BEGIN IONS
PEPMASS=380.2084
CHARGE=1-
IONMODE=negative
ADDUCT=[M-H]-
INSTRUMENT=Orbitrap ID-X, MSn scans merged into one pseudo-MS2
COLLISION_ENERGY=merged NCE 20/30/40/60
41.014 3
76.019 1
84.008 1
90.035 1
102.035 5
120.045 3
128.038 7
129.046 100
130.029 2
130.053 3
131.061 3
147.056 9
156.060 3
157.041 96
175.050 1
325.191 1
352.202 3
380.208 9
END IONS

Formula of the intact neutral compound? C21H27N5O2. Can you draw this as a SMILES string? CC1(C)CN(C(=O)Cc2ccc(-n3cnnn3)cc2)CC2(CC3CCC2C3)O1.
